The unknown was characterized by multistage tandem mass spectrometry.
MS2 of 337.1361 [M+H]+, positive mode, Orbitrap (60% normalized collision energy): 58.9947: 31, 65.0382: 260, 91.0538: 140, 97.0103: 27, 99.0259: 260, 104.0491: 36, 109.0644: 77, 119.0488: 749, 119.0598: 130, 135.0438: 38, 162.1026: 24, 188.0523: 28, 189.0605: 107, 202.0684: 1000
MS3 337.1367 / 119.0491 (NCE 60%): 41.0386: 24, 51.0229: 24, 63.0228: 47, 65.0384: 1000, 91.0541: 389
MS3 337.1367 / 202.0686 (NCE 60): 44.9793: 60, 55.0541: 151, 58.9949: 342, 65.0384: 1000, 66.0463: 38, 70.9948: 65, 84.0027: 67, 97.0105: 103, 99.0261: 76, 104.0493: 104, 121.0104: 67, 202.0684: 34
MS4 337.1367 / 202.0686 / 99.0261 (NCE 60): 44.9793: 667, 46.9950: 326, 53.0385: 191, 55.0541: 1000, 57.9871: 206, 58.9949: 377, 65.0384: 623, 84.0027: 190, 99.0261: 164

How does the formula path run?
C20H21N2OS+, minus C12H14N2S gives C8H7O+
C20H21N2OS+, minus C8H9NO gives C12H12NS+
formula: C20H20N2OS
smiles: Cc1ccc(C(=O)NCCc2sc(-c3ccccc3)nc2C)cc1
name: 4-methyl-N-[2-(4-methyl-2-phenyl-1,3-thiazol-5-yl)ethyl]benzamide
